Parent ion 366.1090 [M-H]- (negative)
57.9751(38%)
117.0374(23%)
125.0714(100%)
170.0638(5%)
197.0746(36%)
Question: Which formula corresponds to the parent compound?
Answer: C17H19F2N3O2S
Question: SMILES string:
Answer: CC(C)(C)C(=O)Nc1nc(CC(=O)NCc2c(F)cccc2F)cs1
Question: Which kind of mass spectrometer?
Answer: Orbitrap ID-X
Question: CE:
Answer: NCE 60%
